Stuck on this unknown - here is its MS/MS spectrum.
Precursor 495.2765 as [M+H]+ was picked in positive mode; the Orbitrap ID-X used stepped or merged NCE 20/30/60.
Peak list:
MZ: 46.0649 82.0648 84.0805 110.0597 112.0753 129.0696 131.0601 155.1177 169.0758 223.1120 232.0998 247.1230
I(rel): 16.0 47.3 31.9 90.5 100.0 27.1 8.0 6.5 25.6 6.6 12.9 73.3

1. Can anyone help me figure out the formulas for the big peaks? 247.1230 C17H15N2+, 112.0753 C6H10NO+, 110.0597 C6H8NO+, 84.0805 C5H10N+, 82.0648 C5H8N+
2. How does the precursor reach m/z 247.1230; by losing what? C14H20N2O2
3. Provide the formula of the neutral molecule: C31H34N4O2
4. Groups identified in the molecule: amide; secondary amine; benzene ring; pyrazole
5. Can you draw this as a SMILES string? CCC(=C(c1ccc(OCCNCC=CC(=O)N(C)C)cc1)c1ccc2[nH]ncc2c1)c1ccccc1
